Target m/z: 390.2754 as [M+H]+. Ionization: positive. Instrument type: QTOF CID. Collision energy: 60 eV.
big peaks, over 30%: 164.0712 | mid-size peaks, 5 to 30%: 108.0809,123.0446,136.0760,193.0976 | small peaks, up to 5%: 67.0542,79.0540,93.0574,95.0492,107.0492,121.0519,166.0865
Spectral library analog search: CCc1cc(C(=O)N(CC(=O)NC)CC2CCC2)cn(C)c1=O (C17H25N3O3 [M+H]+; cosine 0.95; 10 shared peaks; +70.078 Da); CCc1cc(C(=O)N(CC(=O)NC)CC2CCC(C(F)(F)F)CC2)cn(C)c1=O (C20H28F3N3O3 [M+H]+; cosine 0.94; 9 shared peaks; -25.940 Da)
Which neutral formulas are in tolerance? C22H35N3O3 (+0.7 ppm), C15H35N9OS (-1.0 ppm), C12H33F2N9O3 (+1.7 ppm), C20H40NO4P (-3.5 ppm), C20H32FN7 (-5.6 ppm); 22 CHNOPSFCl formulas within 10 ppm
Molecular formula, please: C22H35N3O3
Interpreted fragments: 193.0976 C10H13N2O2+; 164.0712 C9H10NO2+; 136.0760 C8H10NO+; 108.0809 C7H10N+; 93.0574 C6H7N+
Structural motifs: amide, pyridine
Q: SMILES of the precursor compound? C(C(=O)NC)N(CC1CCC(C(C)C)CC1)C(=O)c1cc(CC)c(=O)n(C)c1
